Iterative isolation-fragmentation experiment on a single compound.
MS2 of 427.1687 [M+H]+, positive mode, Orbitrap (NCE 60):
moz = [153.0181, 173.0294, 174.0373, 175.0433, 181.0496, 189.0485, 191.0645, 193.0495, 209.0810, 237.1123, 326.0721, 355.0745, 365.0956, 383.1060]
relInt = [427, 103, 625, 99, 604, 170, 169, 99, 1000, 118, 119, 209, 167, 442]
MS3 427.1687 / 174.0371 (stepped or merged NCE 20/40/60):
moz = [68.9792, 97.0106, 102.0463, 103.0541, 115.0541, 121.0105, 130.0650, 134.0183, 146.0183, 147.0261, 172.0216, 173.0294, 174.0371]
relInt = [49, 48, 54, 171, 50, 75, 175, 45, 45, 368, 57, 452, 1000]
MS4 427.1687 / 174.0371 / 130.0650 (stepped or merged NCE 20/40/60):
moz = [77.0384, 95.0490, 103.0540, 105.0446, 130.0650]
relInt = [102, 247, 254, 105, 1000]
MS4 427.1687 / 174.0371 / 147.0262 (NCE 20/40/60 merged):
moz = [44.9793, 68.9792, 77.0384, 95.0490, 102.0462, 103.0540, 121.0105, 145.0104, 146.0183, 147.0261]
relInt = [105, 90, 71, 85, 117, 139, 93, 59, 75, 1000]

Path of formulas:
C23H27N2O4S+, minus C13H19NO4 gives C10H8NS+, minus CS gives C9H8N+
C23H27N2O4S+, minus C13H19NO4 gives C10H8NS+, minus CHN gives C9H7S+
1. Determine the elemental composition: C23H26N2O4S
2. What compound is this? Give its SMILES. c1(-c2ccsc2)cncc(CNC(=O)c2cc(OCC)c(OCC)c(OCC)c2)c1
